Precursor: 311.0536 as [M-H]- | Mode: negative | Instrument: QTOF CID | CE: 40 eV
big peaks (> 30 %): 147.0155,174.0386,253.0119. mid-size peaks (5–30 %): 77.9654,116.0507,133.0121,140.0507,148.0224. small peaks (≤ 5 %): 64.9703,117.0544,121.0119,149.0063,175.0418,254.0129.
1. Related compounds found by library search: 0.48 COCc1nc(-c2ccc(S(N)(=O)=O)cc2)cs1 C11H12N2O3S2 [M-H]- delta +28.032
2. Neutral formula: C13H16N2O3S2
3. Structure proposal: Cc1nc(S(=O)(=O)NCC(C)O)c(-c2ccccc2)s1
4. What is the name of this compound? N-[(2R)-2-hydroxypropyl]-2-methyl-5-phenyl-1,3-thiazole-4-sulfonamide
